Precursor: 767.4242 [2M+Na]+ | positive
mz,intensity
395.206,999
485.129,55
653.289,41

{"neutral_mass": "372.2161", "formula": "C20H28N4O3", "instrument": "Bruker timsTOF Pro 2", "collision_energy": "20 eV", "ccs": "264.0"}
